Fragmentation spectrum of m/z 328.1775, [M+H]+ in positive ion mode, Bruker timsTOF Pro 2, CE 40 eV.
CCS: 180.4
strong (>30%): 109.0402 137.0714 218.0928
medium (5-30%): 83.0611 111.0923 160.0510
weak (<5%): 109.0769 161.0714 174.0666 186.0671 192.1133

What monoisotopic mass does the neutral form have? 327.1695
Which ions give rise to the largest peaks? 218.0928 C11H12N3O2+, 137.0714 C7H9N2O+, 109.0402 C5H5N2O+
State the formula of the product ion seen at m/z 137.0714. C7H9N2O+
Give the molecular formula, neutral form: C17H21N5O2
Translate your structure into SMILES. CCn1nc(C)cc1C(=O)Nc1nc2ccccc2n1CCOC
Compound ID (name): 1-ethyl-N-[1-(2-methoxyethyl)-1H-1,3-benzodiazol-2-yl]-3-methyl-1H-pyrazole-5-carboxamide
